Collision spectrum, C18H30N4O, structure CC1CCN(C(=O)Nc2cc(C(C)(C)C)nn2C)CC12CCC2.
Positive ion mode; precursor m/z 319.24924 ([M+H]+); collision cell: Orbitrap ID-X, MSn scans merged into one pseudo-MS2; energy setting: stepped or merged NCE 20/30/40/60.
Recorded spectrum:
41.03862 76 C3H5+
54.00999 33 C3H2O+
55.02905 33 C2H3N2+
57.06985 489 C4H9+
69.04465 22 C3H5N2+
81.06977 22 C6H9+
96.05558 57 C4H6N3+
124.05052 431 C5H6N3O+
140.14325 81 C9H18N+
150.06617 61 C7H8N3O+
164.08186 75 C8H10N3O+
165.08966 29 C8H11N3O+
180.11317 999 C9H14N3O+
